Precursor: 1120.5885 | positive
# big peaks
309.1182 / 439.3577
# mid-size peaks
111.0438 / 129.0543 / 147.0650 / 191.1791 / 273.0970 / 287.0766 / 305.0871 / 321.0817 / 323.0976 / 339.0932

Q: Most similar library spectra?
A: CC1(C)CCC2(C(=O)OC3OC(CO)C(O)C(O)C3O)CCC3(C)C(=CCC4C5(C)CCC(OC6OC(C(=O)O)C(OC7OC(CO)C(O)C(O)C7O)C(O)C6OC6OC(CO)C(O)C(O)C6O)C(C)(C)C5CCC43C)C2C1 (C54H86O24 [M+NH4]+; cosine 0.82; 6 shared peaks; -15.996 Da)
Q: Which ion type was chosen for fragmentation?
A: [M+NH4]+
Q: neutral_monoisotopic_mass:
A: 1102.5560
Q: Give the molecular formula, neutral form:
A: C54H86O23
Q: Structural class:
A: Lipids and lipid-like molecules > Prenol lipids > Terpene glycosides
Q: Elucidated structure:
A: CC1OC(OC2C(C(=O)O)OC(OC3CCC4(C)C(CCC5(C)C4CC=C4C6CC(C)(C)CCC6(C(=O)OC6OC(CO)C(O)C(O)C6O)CCC45C)C3(C)C)C(OC3OC(CO)C(O)C(O)C3O)C2O)C(O)C(O)C1O
Q: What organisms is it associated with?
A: Schefflera arboricola
Q: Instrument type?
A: Orbitrap ID-X
Q: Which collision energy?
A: NCE 15
